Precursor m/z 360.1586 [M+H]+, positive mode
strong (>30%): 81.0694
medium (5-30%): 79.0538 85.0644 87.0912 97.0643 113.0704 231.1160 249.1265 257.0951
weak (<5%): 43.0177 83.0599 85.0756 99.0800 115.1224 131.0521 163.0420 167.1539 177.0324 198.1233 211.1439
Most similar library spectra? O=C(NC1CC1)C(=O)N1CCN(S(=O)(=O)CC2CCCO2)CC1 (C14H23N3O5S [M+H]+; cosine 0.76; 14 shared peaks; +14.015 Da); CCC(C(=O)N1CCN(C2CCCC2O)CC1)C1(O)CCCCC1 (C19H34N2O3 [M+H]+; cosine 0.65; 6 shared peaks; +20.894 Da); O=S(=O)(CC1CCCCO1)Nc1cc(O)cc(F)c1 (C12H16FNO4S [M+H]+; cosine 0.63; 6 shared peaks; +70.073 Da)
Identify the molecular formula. C15H25N3O5S
Annotate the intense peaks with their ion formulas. 113.0704 C5H9N2O+; 87.0912 C4H11N2+; 81.0694 C6H9+
Calculate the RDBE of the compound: 5
Give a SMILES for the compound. O=C(NC1CC1)C(=O)N1CCN(S(=O)(=O)CC2CCCCO2)CC1
Library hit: N-cyclopropyl-2-{4-[(oxan-2-yl)methanesulfonyl]piperazin-1-yl}-2-oxoacetamide
Instrument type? Orbitrap ID-X
CE: NCE 30%
